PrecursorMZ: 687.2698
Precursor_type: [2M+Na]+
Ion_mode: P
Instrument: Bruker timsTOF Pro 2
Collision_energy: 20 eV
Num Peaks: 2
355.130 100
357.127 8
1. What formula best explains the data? C14H24N2O5S
2. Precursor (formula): C28H48N4NaO10S2+
3. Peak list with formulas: 355.130 C14H24N2NaO5S+
